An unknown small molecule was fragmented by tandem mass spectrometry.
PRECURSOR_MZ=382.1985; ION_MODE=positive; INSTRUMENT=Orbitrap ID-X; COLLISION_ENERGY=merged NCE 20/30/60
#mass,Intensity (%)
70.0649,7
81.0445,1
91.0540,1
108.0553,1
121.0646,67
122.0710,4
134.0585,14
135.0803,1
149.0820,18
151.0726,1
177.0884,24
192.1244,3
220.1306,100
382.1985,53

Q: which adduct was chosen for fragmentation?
[M+H]+
Which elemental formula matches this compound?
C19H23N7O2
Identify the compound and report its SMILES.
c12ncnc(N3CCN(C(=O)CCc4ccc(OC)cc4)CC3)c1nnn2C
